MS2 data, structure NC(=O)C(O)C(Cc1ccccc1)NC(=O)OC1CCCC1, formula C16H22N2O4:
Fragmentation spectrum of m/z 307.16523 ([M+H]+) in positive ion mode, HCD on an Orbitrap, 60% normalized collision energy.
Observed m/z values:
BIG PEAKS (> 30 %): [120.08040 [C8H10N+]]
MID-SIZE PEAKS (5–30 %): [91.05392 [C7H7+] / 103.05389 [C8H7+]]
SMALL PEAKS (≤ 5 %): [93.06956 [C7H9+]]
